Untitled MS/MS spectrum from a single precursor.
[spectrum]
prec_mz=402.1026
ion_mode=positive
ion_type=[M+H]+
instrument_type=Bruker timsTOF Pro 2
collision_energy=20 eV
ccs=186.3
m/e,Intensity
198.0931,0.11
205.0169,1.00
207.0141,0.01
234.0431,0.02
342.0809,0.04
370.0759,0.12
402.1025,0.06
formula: C20H17ClFN3O3
smiles: c1cc(F)ccc1C(CNC(=O)c1c[nH]nc1-c1ccc(Cl)cc1)C(=O)OC
